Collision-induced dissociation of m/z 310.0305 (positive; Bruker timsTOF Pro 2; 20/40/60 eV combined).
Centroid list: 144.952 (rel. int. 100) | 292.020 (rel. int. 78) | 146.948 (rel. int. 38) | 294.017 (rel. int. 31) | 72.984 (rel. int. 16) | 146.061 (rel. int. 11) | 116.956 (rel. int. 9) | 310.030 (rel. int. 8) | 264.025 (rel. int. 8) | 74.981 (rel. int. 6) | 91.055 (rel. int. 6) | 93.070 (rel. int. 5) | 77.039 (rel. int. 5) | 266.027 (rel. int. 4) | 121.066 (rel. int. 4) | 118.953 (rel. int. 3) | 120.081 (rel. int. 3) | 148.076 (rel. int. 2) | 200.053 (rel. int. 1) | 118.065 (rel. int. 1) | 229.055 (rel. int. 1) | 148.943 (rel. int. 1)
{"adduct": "[M+H]+", "neutral_losses": "H2O (water) to 292.020", "formula": "C14H12ClNO3S", "name": "5-(5-chlorothiophene-2-amido)-2,3-dimethylbenzoic acid", "smiles": "Cc1cc(NC(=O)c2ccc(Cl)s2)cc(C(=O)O)c1C"}
